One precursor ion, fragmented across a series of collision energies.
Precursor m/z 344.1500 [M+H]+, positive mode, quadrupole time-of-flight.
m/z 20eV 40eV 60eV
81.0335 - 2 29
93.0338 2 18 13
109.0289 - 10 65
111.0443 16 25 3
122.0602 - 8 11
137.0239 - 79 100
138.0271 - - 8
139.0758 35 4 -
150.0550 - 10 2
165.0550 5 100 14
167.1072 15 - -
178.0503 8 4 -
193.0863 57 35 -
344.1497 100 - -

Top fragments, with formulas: 193.0863 C11H13O3+; 167.1072 C10H15O2+; 165.0550 C9H9O3+; 139.0758 C8H11O2+; 122.0602 C7H8NO+; 93.0338 C6H5O+
Q: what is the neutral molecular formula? C19H21NO5
Give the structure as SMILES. CCOc1ccc(C(=O)Nc2ccc(C(=O)OC)cc2)cc1OCC
